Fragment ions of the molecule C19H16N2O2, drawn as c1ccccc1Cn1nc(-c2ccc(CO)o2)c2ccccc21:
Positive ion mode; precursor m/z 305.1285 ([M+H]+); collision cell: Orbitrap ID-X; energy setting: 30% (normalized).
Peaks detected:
91.054 | 100 = C7H7+ / 197.071 | 6 = C12H9N2O+ / 214.074 | 11 = C12H10N2O2+ / 287.119 | 2 = C19H15N2O+ / 305.130 | 5 = C19H17N2O2+
